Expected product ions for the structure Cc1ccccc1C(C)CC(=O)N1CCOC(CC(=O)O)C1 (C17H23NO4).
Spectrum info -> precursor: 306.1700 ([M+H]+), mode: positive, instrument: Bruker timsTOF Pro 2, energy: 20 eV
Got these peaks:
+ [below 5%] at m/z 86.060 133.102 161.097 214.108.
+++ [above 30% of base peak] at m/z 119.086 128.071 146.082 306.171.
